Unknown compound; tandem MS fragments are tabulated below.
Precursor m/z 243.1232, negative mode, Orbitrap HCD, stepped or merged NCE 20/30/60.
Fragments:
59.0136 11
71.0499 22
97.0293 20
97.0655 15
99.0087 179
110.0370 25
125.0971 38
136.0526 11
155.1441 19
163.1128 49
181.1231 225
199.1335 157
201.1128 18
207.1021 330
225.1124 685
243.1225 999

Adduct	[M-H]-
Neutral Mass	244.1311
Precursor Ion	C12H19O5-
Neutral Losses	H2O (water) to 225.1124, H4O2 (two waters) to 207.1021
Formula	C12H20O5
Smiles	O=C(O)CCCCCCCC(=O)CCC(=O)O
Name	4-Oxododecanedioic acid
